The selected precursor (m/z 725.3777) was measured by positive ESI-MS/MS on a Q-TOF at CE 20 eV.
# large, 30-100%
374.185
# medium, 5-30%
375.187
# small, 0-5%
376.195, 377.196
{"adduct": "[2M+Na]+", "formula": "C21H25N3O2", "precursor_ion": "C42H50N6NaO4+", "fragments": "374.185 C21H25N3NaO2+"}
